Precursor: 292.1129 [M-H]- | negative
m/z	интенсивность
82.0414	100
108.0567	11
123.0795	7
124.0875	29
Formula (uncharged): C14H19N3O2S
Which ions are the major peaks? 124.0875 C6H10N3-, 108.0567 C5H6N3-, 82.0414 C3H4N3-
Substructure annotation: sulfonamide, benzene ring, pyrazole
Give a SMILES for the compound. CC(C)n1nccc1NS(=O)(=O)CCc1ccccc1
What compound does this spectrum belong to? 2-phenyl-N-[1-(propan-2-yl)-1H-pyrazol-5-yl]ethane-1-sulfonamide
MS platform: Bruker timsTOF Pro 2
Which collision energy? 40 eV
CCS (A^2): 171.5
